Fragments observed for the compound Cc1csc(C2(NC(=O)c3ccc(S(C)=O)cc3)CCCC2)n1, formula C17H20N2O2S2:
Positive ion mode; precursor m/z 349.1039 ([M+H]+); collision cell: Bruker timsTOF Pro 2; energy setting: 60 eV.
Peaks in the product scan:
<pre>
67.0550|7
72.0031|4
73.0113|13
91.0547|4
92.0260|4
94.0654|4
100.0220|100
112.0220|38
121.0287|7
123.0133|2
132.0813|8
137.0299|25
138.0373|27
150.0374|14
151.0449|18
151.9939|3
153.0007|3
164.0533|21
166.0689|97
169.0197|2
</pre>
Collision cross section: 187.3
